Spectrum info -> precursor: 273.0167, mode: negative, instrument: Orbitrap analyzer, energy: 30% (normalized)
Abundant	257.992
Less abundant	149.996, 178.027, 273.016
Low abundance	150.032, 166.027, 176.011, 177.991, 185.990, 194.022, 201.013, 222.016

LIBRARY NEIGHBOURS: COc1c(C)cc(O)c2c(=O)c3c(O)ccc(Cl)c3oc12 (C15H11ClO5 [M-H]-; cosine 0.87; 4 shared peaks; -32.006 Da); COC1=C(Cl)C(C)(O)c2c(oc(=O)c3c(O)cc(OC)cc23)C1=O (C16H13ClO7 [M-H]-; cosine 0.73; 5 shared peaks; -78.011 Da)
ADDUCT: [M-H]-
NEUTRAL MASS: 274.0244
CANDIDATE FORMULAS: C9H7FN2O7 (+0.9 ppm), C11H11ClO6 (-1.6 ppm), C8H3ClN10 (+3.3 ppm); 28 CHNOPSFCl formulas within 5 ppm
FORMULA: C11H11ClO6
RDBE: 6
CLASS: Benzoic acids and derivatives
GROUPS: lactone, phenol, alcohol, methoxy, benzene ring, aryl chloride
SMILES: COc1c(O)c(Cl)c2c(c1O)C(=O)OC(C)C2O
